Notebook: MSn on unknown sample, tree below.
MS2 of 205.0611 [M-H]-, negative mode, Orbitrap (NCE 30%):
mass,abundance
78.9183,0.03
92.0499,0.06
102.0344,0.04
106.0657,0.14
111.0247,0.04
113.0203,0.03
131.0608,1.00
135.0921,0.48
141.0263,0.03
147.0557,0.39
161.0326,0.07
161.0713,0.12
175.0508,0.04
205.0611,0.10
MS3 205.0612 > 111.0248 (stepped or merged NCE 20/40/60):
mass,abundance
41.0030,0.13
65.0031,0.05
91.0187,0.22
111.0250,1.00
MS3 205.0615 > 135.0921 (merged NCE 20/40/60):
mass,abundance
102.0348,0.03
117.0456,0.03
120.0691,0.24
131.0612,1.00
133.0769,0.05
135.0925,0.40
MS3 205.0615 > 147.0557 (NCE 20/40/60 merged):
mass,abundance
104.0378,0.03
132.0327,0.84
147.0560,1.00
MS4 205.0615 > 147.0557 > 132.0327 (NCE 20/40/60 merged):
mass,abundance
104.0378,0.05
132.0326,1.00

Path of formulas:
C10H9N2O3- -(C2H2O2)-> C8H7N2O- -(CH3)-> C7H4N2O-
formula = C10H10N2O3
smiles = Cn1c(=O)n(CC(=O)O)c2ccccc21
